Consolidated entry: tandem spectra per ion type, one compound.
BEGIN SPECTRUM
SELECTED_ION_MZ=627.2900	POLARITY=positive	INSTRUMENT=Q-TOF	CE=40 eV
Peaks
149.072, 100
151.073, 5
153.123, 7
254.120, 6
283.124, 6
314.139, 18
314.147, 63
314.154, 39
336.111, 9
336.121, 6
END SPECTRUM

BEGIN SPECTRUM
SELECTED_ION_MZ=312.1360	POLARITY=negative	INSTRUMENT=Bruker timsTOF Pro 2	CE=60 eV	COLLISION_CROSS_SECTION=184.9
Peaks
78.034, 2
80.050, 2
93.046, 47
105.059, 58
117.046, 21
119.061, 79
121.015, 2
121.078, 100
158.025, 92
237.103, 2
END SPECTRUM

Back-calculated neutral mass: 313.1414 from 627.2900 as [2M+H]+, 313.1433 from 312.1360 as [M-H]-.
1. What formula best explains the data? C17H19N3O3
2. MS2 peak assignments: from the [2M+H]+ precursor, 149.072 C8H9N2O+
3. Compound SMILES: COC(=O)Cc1cccc(NC(=O)c2[nH]nc3c2CCCC3)c1
